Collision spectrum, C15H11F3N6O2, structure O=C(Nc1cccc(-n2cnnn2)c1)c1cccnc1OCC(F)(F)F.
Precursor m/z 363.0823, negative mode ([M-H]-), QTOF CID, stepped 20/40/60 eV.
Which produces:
STRONG (above 30% of base peak): [131.049, 136.021, 158.036, 235.063, 363.083]
MEDIUM (5-30%): [79.000, 104.039, 115.030, 116.014, 202.013, 252.066, 275.058, 295.065, 315.071, 335.077, 343.077]
CCS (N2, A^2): 180.1
